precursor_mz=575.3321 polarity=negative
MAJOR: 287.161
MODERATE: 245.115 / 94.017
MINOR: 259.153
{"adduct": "[2M-H]-", "neutral_mass": "288.1699", "formula": "C14H20N6O", "fragments": "287.161 C14H19N6O-; 245.115 C11H13N6O-", "smiles": "CC(C)n1cnnc1C1CCN(C(=O)c2cn[nH]c2)CC1", "instrument": "Bruker timsTOF Pro 2", "collision_energy": "60 eV"}
